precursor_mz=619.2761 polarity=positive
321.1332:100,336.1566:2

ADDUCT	[2M+Na]+
NEUTRAL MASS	298.1430
FORMULA	C16H18N4O2
FRAGMENTS	321.1332 C16H18N4NaO2+
SMILES	c1cccc2c1OC(C(=O)N1CCC(c3nnc[nH]3)C1)CC2
INSTRUMENT	Bruker timsTOF Pro 2
COLLISION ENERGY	40 eV
CCS	248.0
